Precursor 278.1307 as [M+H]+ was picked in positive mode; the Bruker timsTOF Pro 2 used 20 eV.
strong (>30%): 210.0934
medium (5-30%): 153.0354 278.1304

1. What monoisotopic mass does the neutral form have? 277.1227
2. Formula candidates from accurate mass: C15H20NO2P (+0.9 ppm), C14H16FN3O2 (+2.8 ppm), C17H15N3O (+6.9 ppm), C9H16F5N3O (+7.5 ppm); 18 CHNOPSFCl formulas within 10 ppm
3. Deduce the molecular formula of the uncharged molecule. C14H16FN3O2
4. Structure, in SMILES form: COc1ccc(C(=O)NCCCn2ccnc2)cc1F
